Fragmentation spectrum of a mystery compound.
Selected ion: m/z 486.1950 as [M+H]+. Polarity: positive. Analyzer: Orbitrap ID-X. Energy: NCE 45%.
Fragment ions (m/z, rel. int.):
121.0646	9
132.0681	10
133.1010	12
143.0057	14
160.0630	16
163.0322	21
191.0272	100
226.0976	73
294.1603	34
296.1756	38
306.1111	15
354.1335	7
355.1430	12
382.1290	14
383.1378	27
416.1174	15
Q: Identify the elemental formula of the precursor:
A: C27H28N5O2S+
Q: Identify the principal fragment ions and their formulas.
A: 296.1756 C18H22N3O+, 226.0976 C13H12N3O+, 191.0272 C9H7N2OS+
Q: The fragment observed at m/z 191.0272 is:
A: C9H7N2OS+
Q: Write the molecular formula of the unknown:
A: C27H27N5O2S
Q: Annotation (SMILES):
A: CC(C)CCn1c(SCc2cc(=O)n3ccccc3n2)nc2c(-c3ccccc3)cn(C)c2c1=O
